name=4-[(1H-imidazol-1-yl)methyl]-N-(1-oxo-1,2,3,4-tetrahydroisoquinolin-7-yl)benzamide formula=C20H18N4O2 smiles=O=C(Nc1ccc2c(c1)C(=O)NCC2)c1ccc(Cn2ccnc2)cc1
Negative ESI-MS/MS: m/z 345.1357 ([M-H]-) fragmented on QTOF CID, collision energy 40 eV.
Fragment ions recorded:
mz_array <- c(67.0310, 132.0448, 157.0770, 187.0518, 277.0994, 278.1065, 302.1309, 345.1363)
intensity_array <- c(126, 159, 455, 999, 120, 563, 215, 521)
annotation <- c("C3H3N2-", "C8H6NO-", "C10H9N2-", "C10H7N2O2-", "C17H13N2O2-", "C17H14N2O2-", "C19H16N3O-", "C20H17N4O2-")
CCS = 195.3
